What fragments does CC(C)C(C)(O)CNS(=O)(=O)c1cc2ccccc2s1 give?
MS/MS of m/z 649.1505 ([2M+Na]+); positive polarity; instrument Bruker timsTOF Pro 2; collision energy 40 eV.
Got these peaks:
98.097,4 [C6H12N+]
226.000,43 [C9H8NO2S2+]
296.076,6 [C14H18NO2S2+]
336.071,100 [C14H19NNaO3S2+]
